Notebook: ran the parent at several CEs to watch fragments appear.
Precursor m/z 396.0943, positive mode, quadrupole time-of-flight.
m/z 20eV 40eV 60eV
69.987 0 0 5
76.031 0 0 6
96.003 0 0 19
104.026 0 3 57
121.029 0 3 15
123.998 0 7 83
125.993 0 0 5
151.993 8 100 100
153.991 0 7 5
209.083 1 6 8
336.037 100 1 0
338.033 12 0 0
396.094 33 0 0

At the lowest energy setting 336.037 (C15H14NO4S2+) is the base peak; at the highest, 151.993 (C7H4O2S+) is.
{"adduct": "[M+H]+", "fragments": "336.037 C15H14NO4S2+, 151.993 C7H4O2S+, 123.998 C6H4OS+, 104.026 C7H4O+, 96.003 C5H4S+", "formula": "C18H21NO5S2", "smiles": "CC(C)S(=O)(=O)c1ccc(C(=O)N(C)c2ccc(S(C)(=O)=O)cc2)cc1"}
